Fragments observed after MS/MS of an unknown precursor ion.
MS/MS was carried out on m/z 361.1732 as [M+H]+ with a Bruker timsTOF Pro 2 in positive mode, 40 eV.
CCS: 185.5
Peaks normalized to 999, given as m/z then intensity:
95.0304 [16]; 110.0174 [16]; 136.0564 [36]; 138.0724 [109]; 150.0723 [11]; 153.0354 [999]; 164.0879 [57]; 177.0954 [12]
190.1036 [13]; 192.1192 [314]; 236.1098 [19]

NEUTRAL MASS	360.1649
PRECURSOR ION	C20H23F2N2O2+
FRAGMENTS	153.0354 C8H6FO2+
FORMULA	C20H22F2N2O2
RDBE	10
GROUPS	amide; methoxy; aniline nitrogen; benzene ring; piperidine; aryl fluoride
SMILES	COc1ccc(C(=O)NC2CCN(c3cc(C)ccc3F)CC2)c(F)c1
NAME	2-fluoro-N-[1-(2-fluoro-5-methylphenyl)piperidin-4-yl]-4-methoxybenzamide
